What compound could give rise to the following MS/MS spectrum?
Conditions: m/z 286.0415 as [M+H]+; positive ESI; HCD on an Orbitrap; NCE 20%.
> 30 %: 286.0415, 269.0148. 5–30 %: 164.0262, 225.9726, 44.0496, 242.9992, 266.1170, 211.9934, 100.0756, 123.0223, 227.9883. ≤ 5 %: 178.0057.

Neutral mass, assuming [M+H]+: 286.0415 - 1.0073 = 285.0342 Da.
Candidates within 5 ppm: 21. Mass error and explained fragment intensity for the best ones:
C9H6ClF2N7 +0.3 ppm, 72%
C8H15NO6S2 +0.5 ppm, 58%
C5H11ClF3N3O5 +1.0 ppm, 74%
C11H12ClN3O2S +1.2 ppm, 95%
C10H12N3O3PS +1.8 ppm, 95%
Coverage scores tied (C11H12ClN3O2S, C10H12N3O3PS); formula set to C11H12ClN3O2S (+1.2 ppm, RDBE 7).
Peak-by-peak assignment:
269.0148 C11H10ClN2O2S+, loss of ammonia (H3N)
242.9992 C9H8ClN2O2S+, loss of C2H5N
225.9726 C9H5ClNO2S+, loss of C2H8N2
164.0262 C9H7ClN+, loss of C2H6N2O2S
44.0496 C2H6N+, loss of C9H7ClN2O2S
Taken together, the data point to C(CN)NS(=O)(=O)c1ccc(Cl)c2ccncc12 (C11H12ClN3O2S).
